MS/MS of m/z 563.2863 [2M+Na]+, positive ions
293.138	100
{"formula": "C15H18N4O", "fragments": "293.138 C15H18N4NaO+", "instrument": "Bruker timsTOF Pro 2", "collision_energy": "20 eV", "ccs": "245.6"}
